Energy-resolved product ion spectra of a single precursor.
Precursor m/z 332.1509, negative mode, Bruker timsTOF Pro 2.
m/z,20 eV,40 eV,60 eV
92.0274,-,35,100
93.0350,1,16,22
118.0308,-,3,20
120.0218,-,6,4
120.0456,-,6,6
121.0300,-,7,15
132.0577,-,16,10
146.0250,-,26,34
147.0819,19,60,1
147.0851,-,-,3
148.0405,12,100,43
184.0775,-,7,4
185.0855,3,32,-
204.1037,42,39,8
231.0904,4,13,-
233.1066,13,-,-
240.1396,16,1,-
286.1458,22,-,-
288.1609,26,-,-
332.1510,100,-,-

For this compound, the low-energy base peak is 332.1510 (C18H22NO5-) and the high-energy base peak is 92.0274 (C6H4O-).
{"adduct": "[M-H]-", "fragments": "288.1609 C17H22NO3-; 286.1458 C17H20NO3-; 240.1396 C16H18NO-; 233.1066 C13H15NO3-; 231.0904 C13H13NO3-; 204.1037 C12H14NO2-; 185.0855 C12H11NO-; 148.0405 C8H6NO2-", "formula": "C18H23NO5", "smiles": "O=C(O)CN(C(=O)c1ccc(OCC2CC2)cc1)C1CCOCC1", "name": "2-{1-[4-(cyclopropylmethoxy)phenyl]-N-(oxan-4-yl)formamido}acetic acid"}
